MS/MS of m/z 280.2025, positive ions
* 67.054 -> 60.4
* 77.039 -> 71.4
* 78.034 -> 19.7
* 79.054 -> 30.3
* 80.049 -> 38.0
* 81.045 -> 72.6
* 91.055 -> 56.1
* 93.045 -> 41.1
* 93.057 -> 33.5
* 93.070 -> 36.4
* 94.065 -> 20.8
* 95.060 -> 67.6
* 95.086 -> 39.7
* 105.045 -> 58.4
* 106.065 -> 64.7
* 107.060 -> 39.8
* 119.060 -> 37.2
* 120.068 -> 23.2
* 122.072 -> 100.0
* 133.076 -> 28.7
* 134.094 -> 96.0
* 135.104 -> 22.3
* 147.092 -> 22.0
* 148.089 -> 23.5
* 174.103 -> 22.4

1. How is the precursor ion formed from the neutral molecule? [M+H]+
2. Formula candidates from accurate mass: C8H25N9S (-0.5 ppm), C15H25N3O2 (+2.0 ppm), C13H30NO3P (-4.0 ppm), C14H30ClNO2 (-4.6 ppm), C10H26ClN7 (+5.0 ppm); 7 CHNOPSFCl formulas within 10 ppm
3. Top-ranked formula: C15H25N3O2
4. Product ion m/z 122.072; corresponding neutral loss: C9H18O2
5. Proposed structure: c1(NC2CCCCCC2OC)cc(C)nc(COC)n1
6. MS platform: Bruker timsTOF Pro 2
7. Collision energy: 60 eV
8. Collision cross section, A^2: 172.0
